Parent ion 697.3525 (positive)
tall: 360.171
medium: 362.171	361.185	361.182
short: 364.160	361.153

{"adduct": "[2M+Na]+", "neutral_mass": "337.1824", "formula": "C17H27N3O2S", "instrument": "Bruker timsTOF Pro 2", "collision_energy": "60 eV", "ccs": "258.9"}
